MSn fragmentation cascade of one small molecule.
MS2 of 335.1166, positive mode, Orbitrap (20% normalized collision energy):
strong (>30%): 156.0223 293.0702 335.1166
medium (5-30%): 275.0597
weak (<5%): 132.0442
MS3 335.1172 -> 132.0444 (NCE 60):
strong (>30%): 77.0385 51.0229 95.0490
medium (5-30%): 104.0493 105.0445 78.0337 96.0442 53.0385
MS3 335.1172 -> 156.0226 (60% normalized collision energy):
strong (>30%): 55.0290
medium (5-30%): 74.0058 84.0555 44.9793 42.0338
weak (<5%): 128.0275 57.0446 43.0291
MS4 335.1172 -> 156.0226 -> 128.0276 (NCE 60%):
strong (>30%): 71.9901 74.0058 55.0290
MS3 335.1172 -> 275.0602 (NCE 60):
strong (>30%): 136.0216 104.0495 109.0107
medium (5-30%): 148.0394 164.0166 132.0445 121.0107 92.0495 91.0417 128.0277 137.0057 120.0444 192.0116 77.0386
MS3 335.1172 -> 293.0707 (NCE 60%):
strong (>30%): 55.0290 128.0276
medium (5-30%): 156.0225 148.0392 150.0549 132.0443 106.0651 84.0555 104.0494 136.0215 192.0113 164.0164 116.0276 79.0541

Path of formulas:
C15H19N4O3S+ -(C7H13N3O2S)-> C8H6NO+
C15H19N4O3S+ -(C10H13NO2)-> C5H6N3OS+ -(CO)-> C4H6N3S+
C15H19N4O3S+ -(C3H8O)-> C12H11N4O2S+
C15H19N4O3S+ -(C3H6)-> C12H13N4O3S+
{"adduct": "[M+H]+", "formula": "C15H18N4O3S", "smiles": "CC(C)OC(=O)c1cccc(NC(=O)CSc2nncn2C)c1"}
